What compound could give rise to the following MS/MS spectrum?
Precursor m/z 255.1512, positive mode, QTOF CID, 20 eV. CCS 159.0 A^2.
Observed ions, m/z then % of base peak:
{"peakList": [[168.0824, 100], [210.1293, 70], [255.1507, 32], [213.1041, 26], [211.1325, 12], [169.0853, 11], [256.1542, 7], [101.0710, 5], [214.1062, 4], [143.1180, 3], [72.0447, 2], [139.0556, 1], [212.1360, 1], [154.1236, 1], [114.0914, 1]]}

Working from [M+H]+: M = 255.1512 - 1.0073 = 254.1439 Da.
Neutral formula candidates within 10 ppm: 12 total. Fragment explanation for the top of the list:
C15H23ClO +0.7 ppm, 11%
C14H23O2P +1.4 ppm, 11%
C13H19FN2O2 +3.4 ppm, 85%
C8H20ClFN6 +6.8 ppm, 42%
C6H16F2N8O +9.5 ppm, 45%
The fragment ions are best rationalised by C13H19FN2O2 (delta +3.4 ppm, RDBE 5).
Sub-formulas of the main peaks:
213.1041 C10H14FN2O2+, loss of propene (C3H6)
210.1293 C12H17FNO+, loss of formamide (or NH3 + CO) (CH3NO)
168.0824 C9H11FNO+, loss of C4H9NO
101.0710 C4H9N2O+, loss of C9H11FO
Structural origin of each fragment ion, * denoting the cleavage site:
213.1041 *N(CCOc1ccc(F)cc1)CC(N)=O
210.1293 *CN(CCOc1ccc(F)cc1)C(C)C
168.0824 *CN(*)CCOc1ccc(F)cc1
It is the C13H19FN2O2 compound drawn as N(CCOc1ccc(F)cc1)(CC(N)=O)C(C)C.
